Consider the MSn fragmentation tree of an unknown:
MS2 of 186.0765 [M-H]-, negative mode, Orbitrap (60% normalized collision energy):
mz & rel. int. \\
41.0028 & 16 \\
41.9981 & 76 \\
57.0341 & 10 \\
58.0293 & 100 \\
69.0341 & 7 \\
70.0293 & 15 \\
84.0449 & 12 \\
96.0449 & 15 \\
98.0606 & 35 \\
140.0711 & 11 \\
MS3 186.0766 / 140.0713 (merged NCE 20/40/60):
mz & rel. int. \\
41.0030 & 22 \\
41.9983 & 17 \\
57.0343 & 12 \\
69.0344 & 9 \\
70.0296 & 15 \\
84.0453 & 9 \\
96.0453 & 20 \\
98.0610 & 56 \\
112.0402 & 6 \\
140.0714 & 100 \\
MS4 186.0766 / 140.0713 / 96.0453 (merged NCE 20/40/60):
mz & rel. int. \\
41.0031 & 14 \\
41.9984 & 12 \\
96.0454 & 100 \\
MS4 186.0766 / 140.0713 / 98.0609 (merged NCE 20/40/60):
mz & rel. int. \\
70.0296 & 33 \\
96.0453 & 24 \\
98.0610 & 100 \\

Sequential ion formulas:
C8H12NO4-, minus CH2O2 gives C7H10NO2-, minus C2H4O gives C5H6NO-
C8H12NO4-, minus CH2O2 gives C7H10NO2-, minus C2H2O gives C5H8NO-
What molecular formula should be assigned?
C8H13NO4
Q: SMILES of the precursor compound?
CC(=O)N1CCCC(O)(C(=O)O)C1
What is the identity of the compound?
1-acetyl-3-hydroxypiperidine-3-carboxylic acid
